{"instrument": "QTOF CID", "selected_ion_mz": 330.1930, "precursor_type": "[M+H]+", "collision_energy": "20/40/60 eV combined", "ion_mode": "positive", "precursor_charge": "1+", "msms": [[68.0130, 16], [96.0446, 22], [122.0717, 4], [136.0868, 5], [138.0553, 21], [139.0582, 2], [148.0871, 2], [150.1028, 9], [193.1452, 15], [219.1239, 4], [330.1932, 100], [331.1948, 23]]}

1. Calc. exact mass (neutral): 329.1852
2. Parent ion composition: C17H24N5O2+
3. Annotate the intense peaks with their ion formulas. 138.0553 C7H8NO2+; 96.0446 C5H6NO+; 68.0130 C3H2NO+
4. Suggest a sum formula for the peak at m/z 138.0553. C7H8NO2+
5. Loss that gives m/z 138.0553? C10H16N4
6. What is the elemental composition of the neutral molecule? C17H23N5O2
7. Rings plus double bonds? 9
8. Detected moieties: amide; aniline nitrogen
9. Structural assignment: CCc1noc(C)c1C(=O)N1CCCN(c2ccc(C)nn2)CC1
